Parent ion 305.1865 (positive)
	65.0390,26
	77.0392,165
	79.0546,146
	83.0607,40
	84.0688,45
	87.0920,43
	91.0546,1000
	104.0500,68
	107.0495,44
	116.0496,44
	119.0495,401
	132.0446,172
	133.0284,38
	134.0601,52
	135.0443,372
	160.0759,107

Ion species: [M+H]+. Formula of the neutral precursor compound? C17H24N2O3. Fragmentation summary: 135.0443 C8H7O2+; 119.0495 C8H7O+; 91.0546 C7H7+. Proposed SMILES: O=C(c1ccccc1COC1CCOCC1)N1CCNCC1. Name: 1-{2-[(oxan-4-yloxy)methyl]benzoyl}piperazine. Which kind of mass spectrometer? Bruker timsTOF Pro 2. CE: 60 eV. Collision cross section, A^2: 170.3.
